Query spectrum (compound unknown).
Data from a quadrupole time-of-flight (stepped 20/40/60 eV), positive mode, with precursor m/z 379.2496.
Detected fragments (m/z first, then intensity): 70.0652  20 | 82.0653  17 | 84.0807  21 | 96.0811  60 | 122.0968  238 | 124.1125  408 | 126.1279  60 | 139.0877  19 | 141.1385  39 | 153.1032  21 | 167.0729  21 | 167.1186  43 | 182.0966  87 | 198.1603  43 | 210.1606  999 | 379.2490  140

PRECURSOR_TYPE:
[M+H]+
Any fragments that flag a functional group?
84.0807 = tetrahydropyridinium (piperidine type)
What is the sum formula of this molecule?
C23H30N4O
Report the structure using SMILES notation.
c1ccc2[nH]cc(C3=CCN(CC(=O)NC4CCN(C5CC5)CC4)CC3)c2c1
